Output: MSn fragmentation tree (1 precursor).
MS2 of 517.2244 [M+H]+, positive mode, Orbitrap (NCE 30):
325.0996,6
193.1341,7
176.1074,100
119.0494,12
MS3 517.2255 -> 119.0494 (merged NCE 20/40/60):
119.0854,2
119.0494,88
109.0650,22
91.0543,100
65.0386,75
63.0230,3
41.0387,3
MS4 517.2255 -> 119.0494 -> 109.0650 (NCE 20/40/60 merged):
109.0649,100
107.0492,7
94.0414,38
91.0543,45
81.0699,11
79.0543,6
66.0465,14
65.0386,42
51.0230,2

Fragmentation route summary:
C31H34ClN2O3+ -(C23H27ClN2O2)-> C8H7O+
1. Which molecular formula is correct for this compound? C31H33ClN2O3
2. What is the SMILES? c1cc(C)ccc1C(=O)N(CCCN)C(c1oc2cc(Cl)ccc2c(=O)c1Cc1ccccc1)C(C)C
